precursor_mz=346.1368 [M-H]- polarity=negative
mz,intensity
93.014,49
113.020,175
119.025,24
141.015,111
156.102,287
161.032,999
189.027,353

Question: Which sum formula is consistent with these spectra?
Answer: C15H20F3N3O3
Question: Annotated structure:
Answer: Cn1nc(C(F)(F)F)cc1CC(=O)N1CCCC(CCC(=O)O)C1
Question: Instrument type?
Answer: Orbitrap ID-X
Question: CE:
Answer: NCE 60
